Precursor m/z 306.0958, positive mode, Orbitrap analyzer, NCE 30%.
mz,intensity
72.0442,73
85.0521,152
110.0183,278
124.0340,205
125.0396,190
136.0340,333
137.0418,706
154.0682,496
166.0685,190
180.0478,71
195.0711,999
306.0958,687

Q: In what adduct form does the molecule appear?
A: [M+H]+
Q: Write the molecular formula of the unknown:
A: C16H16FNO2S
Q: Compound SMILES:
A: O=C(COc1ccc(F)cc1)N1CCC(c2ccsc2)C1
